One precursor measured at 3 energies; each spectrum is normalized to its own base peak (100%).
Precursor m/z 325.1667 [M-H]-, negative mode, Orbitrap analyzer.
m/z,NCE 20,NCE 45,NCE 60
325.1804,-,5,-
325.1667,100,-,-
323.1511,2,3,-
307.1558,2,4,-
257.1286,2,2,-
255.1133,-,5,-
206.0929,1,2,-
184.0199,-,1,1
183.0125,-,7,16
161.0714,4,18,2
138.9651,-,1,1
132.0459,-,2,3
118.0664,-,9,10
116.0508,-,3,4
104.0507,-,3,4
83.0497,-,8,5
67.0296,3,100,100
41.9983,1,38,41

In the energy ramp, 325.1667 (C18H21N4O2-) starts as the base peak and 67.0296 (C3H3N2-) ends as it.
Identify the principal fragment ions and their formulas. 161.0714 C9H9N2O-; 67.0296 C3H3N2-; 41.9983 CNO-. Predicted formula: C18H22N4O2. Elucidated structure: O=C(NC1CC(Cn2cccn2)CC1O)c1ccnc2c1CCC2.
